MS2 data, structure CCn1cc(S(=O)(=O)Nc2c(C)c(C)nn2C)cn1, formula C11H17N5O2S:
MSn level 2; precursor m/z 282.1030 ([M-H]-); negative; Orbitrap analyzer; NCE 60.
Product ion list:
Abundant, > 30 %:
63.9620 [O2S-], 67.0297 [C3H3N2-], 95.0611 [C5H7N2-], 120.0563
Less abundant, 5–30 %:
65.0140 [C3HN2-], 66.0219 [C3H2N2-], 79.0297 [C4H3N2-], 80.0375 [C4H4N2-], 93.0454 [C5H5N2-], 122.0720 [C6H8N3-], 129.9838, 159.0229 [C5H7N2O2S-]
Low abundance, ≤ 5 %:
64.0062 [C3N2-], 68.0501, 72.0450, 82.0168, 102.9729, 121.0643, 124.0876 [C6H10N3-], 139.0511
